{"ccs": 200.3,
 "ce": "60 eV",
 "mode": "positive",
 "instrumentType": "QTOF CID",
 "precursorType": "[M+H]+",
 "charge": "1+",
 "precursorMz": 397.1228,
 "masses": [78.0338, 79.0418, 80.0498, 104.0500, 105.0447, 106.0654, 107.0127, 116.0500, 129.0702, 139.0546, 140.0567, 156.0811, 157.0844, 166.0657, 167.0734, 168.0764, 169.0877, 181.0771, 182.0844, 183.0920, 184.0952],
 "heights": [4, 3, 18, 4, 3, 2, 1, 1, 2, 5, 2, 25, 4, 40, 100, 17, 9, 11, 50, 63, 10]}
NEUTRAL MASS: 396.1144
PRECURSOR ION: C21H21N2O4S+
FRAGMENTS: 183.0920 C12H11N2+, 181.0771 C12H9N2+, 166.0657 C12H8N+, 80.0498 C5H6N+, 78.0338 C5H4N+
FORMULA: C21H20N2O4S
RDBE: 13
GROUPS: sulfonamide; benzene ring; pyridine
SMILES: c1(C(NS(=O)(=O)c2ccc3c(c2)OCCCO3)c2ccncc2)ccccc1
